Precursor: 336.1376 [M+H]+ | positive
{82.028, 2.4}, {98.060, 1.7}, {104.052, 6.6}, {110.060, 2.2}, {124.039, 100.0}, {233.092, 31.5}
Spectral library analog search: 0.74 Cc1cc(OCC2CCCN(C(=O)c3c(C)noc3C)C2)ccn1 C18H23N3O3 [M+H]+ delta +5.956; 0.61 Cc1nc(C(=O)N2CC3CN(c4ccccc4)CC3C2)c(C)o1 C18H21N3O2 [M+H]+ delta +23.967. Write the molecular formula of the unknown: C16H21N3O3S. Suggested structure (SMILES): Cc1noc(C)c1C(=O)NCC(c1ccoc1)N1CCSCC1. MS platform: Orbitrap ID-X. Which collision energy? 30% (normalized).
